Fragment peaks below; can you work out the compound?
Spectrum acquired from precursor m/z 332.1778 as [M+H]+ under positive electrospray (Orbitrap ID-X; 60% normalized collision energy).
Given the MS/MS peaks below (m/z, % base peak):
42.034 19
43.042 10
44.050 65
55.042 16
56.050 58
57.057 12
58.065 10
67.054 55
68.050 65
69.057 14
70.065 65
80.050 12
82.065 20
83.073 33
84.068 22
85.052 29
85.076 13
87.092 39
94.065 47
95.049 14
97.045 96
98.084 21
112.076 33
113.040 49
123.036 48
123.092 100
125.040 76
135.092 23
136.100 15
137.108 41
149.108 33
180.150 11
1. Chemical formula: C18H22FN3O2
2. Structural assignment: N#CC1CCC(N2CCN(C(=O)COc3ccc(F)cc3)CC2)C1
